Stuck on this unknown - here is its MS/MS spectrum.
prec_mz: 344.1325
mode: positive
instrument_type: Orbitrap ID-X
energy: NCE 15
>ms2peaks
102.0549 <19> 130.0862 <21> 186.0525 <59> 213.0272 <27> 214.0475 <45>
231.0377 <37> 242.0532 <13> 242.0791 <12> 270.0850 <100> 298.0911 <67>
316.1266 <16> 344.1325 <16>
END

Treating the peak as [M+H]+ leaves a neutral of 344.1325 - 1.0073 = 343.1252 Da.
Formula: C14H16F3N5O2, -1.1 ppm, RDBE 8 (one of 29 candidates at 5 ppm).
So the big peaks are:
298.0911 C12H11F3N5O+, loss of ethanol (C2H6O)
130.0862 C6H12NO2+, loss of C8H5F3N4
102.0549 C4H8NO2+, loss of C10H9F3N4
Here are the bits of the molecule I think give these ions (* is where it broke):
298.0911 *CCCNC(=O)c1nnn(-c2ccc(C(F)(F)F)cc2)n1
130.0862 *C(=O)NCCCOCC
102.0549 *OCCCNC(*)=O
Answer: C14H16F3N5O2, CCOCCCNC(=O)c1nnn(-c2ccc(C(F)(F)F)cc2)n1
Positional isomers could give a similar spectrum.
